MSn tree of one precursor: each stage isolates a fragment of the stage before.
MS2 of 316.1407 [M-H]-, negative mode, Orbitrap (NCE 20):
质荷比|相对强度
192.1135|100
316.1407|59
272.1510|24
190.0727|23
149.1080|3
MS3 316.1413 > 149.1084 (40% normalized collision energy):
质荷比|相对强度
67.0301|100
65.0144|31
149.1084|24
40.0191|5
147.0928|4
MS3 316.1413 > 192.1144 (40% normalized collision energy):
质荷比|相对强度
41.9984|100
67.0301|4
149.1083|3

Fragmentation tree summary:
C15H18N5O3- -(C6H5N3O3)-> C9H13N2-
C15H18N5O3- -(C5H4N2O2)-> C10H14N3O-
formula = C15H19N5O3
smiles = C1CCCC(n2cc(C(=O)Nc3ccn(CC(=O)O)n3)cn2)C1
